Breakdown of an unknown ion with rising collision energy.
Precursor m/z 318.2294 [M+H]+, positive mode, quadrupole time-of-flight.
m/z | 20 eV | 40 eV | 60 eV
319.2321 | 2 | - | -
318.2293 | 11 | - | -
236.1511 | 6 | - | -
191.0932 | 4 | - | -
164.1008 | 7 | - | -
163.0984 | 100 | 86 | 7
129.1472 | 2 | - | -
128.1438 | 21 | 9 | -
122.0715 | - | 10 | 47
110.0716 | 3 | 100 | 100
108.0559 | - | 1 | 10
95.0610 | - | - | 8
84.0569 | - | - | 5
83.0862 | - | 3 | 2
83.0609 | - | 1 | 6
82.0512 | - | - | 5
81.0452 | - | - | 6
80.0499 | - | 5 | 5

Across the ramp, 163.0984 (C8H11N4+) is the base peak at the low end and 110.0716 (C5H8N3+) at the high end.
fragments: 163.0984 C8H11N4+; 128.1438 C8H18N+; 122.0715 C6H8N3+; 110.0716 C5H8N3+
formula: C17H27N5O
smiles: CCN(C(=O)C(C)Nc1ccn(CCC#N)n1)C1CCCCC1
